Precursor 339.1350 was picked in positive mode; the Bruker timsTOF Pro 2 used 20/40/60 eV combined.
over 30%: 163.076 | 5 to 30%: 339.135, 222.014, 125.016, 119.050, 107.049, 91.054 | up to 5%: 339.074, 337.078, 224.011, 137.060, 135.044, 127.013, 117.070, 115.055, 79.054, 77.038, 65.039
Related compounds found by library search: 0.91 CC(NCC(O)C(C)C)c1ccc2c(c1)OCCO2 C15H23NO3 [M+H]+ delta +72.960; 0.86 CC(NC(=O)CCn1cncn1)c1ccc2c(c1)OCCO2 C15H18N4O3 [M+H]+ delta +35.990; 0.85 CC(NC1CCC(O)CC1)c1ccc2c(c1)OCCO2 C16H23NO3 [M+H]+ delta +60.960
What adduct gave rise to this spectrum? [M+H]+
Calc. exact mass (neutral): 338.1267
Neutral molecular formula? C19H18N2O4
Which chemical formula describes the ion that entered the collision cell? C19H19N2O4+
Major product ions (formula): 163.076 C10H11O2+; 119.050 C8H7O+; 107.049 C7H7O+; 91.054 C7H7+
Translate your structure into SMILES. N#Cc1ccccc1OCC(=O)NCCc1ccc2c(c1)OCCO2
What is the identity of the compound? 2-(2-cyanophenoxy)-N-[2-(2,3-dihydro-1,4-benzodioxin-6-yl)ethyl]acetamide
